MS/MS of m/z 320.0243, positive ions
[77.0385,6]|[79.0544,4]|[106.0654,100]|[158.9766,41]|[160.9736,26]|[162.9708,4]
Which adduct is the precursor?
[M+H-NH3]+
Mass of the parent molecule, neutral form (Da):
336.0432
Predicted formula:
C16H14Cl2N2O2
Product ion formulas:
158.9766 C7H5Cl2+, 106.0654 C7H8N+, 79.0544 C6H7+, 77.0385 C6H5+
Anything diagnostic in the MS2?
77.0385 = phenyl
Q: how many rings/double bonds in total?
10
Inferred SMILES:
NC(=O)CN(C(=O)Cc1c(Cl)cccc1Cl)c1ccccc1
Which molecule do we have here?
N-(carbamoylmethyl)-2-(2,6-dichlorophenyl)-N-phenylacetamide
Instrument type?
Bruker timsTOF Pro 2
Which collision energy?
40 eV
CCS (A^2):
162.4
